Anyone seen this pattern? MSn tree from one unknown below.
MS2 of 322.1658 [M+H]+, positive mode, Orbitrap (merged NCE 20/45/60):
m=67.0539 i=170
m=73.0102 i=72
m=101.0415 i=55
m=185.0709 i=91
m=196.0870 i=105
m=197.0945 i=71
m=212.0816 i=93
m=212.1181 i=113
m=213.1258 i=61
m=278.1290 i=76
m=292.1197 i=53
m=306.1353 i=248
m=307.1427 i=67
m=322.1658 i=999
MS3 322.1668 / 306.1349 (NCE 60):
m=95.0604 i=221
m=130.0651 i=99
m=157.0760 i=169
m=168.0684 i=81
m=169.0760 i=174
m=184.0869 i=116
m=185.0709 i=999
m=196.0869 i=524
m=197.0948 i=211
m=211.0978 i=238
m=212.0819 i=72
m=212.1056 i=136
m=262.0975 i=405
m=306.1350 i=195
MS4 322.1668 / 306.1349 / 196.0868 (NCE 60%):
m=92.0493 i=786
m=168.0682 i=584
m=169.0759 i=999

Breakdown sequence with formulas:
C18H20N5O+, minus CH4 gives C17H16N5O+, minus C5H6N2O gives C12H10N3+
Neutral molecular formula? C18H19N5O. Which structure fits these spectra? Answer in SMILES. n1cnc(C(C)C)cc1Nc1ccc(Oc2ccc(C)nn2)cc1.
